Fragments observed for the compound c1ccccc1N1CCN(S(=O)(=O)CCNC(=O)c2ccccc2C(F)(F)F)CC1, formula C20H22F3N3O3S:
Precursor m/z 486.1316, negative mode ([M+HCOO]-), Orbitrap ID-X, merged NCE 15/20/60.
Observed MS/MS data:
m/z	intensity
44.9977	113
63.9619	344
64.9698	1000
106.0659	90
120.0122	78
159.0926	24
225.0695	929
278.0095	21
440.1254	611
